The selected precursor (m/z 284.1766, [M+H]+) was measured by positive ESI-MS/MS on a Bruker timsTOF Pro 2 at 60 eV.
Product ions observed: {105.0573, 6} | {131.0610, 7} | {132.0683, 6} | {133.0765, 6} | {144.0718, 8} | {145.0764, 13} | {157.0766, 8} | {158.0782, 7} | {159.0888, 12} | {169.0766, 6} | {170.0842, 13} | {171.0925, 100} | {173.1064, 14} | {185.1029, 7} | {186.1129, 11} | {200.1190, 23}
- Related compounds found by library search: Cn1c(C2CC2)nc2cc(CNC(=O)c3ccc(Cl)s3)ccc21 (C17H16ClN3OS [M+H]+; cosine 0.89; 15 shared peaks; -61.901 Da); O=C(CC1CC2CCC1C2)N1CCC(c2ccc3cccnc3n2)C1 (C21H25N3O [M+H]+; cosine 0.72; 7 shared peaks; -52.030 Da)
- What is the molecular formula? C17H21N3O
- Substructure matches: amide; benzene ring; imidazole
- Structure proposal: Cn1c(C2CC2)nc2cc(CNC(=O)CC3CC3)ccc21
